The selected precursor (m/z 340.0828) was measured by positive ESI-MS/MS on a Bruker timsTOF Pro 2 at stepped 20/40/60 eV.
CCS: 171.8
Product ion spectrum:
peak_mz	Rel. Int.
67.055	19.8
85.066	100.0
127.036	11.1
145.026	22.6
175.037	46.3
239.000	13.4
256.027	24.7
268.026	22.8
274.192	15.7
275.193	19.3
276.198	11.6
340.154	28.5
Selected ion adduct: [M+H]+
Which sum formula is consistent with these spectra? C13H16F3NO4S
Putative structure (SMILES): COc1cc(C(F)(F)F)cc(S(=O)(=O)NC2CCCOC2)c1
